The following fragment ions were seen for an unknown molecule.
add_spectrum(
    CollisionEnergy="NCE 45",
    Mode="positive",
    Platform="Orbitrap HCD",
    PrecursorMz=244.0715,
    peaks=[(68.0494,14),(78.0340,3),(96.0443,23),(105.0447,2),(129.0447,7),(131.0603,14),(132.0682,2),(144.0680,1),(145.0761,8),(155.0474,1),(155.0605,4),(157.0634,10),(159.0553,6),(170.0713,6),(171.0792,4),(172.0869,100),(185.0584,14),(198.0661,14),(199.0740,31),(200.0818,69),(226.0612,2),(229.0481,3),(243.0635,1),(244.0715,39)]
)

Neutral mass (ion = [M+H]+): 244.0715 - 1.0073 = 243.0642 Da.
Formula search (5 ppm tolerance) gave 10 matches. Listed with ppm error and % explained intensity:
C10H11F2N3S +0.2 ppm, 50%
C12H9N3O3 -0.7 ppm, 100%
C7H10ClN7O +2.8 ppm, 17%
C5H15ClN5O2P -4.0 ppm, 16%
C7H9F4N3O2 +4.7 ppm, 19%
m/z 200.0818 -> C11H10N3O+ (from C12H9N3O3); no match within C10H11F2N3S.
Highest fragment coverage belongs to C12H9N3O3, which deviates by -0.7 ppm and has RDBE 10.
Can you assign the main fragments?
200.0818 C11H10N3O+, loss of carbon dioxide (CO2)
199.0740 C11H9N3O+, loss of CHO2
198.0661 C11H8N3O+, loss of formic acid (or H2O + CO) (CH2O2)
185.0584 C10H7N3O+, loss of C2H3O2
172.0869 C10H10N3+, loss of C2O3
171.0792 C10H9N3+, loss of C2HO3
170.0713 C10H8N3+, loss of C2H2O3
157.0634 C9H7N3+, loss of C3H3O3
These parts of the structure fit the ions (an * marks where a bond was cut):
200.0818 *c1cc2c(=O)n3ccccc3nc2n1C
199.0740 *c1cc2c(=O)n3ccccc3nc2n1C
198.0661 *c1cc2c(=O)n3ccccc3nc2n1C
185.0584 *c1cc2c(=O)n3ccccc3nc2n1*
Structure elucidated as Cn1c(C(=O)O)cc2c(=O)n3ccccc3nc21; its formula is C12H9N3O3.
